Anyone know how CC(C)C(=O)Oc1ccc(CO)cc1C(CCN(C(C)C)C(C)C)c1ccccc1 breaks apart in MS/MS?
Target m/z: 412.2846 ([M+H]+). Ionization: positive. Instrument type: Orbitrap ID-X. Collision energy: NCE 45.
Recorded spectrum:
- over 30%: 223.1123 [C16H15O+]
- 5 to 30%: 264.1753 [C19H22N+], 222.1283, 213.0915 [C14H13O2+], 300.1969 [C19H26NO2+], 195.0807 [C14H11O+], 370.2390 [C23H32NO3+], 72.0806 [C4H10N+], 43.0542 [C3H7+]
- up to 5%: 282.1865 [C19H24NO+], 91.0541 [C7H7+], 41.0385 [C3H5+], 412.2865 [C26H38NO3+], 133.0648 [C9H9O+], 117.0699 [C9H9+]
